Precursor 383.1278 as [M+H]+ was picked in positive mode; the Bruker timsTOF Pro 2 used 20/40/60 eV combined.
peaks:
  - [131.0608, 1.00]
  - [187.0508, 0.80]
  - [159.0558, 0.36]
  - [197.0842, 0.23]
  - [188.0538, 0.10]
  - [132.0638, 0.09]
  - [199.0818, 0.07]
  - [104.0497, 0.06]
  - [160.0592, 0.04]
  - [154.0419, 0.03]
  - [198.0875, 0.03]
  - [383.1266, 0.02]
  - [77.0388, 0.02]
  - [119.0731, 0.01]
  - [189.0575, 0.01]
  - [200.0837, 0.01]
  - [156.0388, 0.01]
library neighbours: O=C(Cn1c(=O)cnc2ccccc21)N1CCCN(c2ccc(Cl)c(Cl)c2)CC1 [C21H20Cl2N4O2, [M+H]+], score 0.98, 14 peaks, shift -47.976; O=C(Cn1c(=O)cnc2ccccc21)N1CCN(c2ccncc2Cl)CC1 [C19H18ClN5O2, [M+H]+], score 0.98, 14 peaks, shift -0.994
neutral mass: 382.1197
candidate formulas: C20H19ClN4O2 (+2.3 ppm), C17H22F4O3S (-5.4 ppm), C13H23F4O6P (+9.6 ppm); 148 CHNOPSFCl formulas within 10 ppm
formula: C20H19ClN4O2
fragments: 187.0508 C10H7N2O2+, 159.0558 C9H7N2O+, 131.0608 C8H7N2+
smiles: O=C(Cn1c(=O)cnc2ccccc21)N1CCN(c2cccc(Cl)c2)CC1
